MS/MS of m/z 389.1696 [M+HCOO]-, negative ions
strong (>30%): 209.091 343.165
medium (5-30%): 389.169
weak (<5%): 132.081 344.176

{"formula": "C17H23F3N2O2", "precursor_ion": "C18H24F3N2O4-", "fragments": "343.165 C17H22F3N2O2-, 209.091 C8H12F3N2O-", "neutral_losses": "CH2O2 (formic acid from the adduct) to 343.165", "groups": "alcohol, urea, benzene ring, trifluoromethyl", "smiles": "O=C(NC(CO)Cc1ccccc1)NC1CCCC(C(F)(F)F)C1", "instrument": "Bruker timsTOF Pro 2", "collision_energy": "stepped 20/40/60 eV", "ccs": "194.2"}
